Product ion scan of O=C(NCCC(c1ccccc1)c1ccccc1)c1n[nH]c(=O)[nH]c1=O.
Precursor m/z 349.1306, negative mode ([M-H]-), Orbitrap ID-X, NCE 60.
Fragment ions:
strong (>30%): 41.998 [CNO-] 41.003 [C2HO-]
medium (5-30%): 205.101 167.086 [C13H11-] 146.072 112.015 [C3H2N3O2-] 40.019 [C2H2N-]
weak (<5%): 165.070 [C13H9-]
